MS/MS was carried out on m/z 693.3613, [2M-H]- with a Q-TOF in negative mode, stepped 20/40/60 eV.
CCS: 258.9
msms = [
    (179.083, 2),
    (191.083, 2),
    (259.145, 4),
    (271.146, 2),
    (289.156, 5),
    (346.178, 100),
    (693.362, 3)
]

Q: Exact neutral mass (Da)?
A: 347.1845
Q: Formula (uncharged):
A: C18H25N3O4
Q: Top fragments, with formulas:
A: 346.178 C18H24N3O4-; 289.156 C16H21N2O3-; 259.145 C15H19N2O2-
Q: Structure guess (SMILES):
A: CNC(=O)C12CCOCC1CN(C(=O)c1cc(O)nc(C(C)C)c1)C2
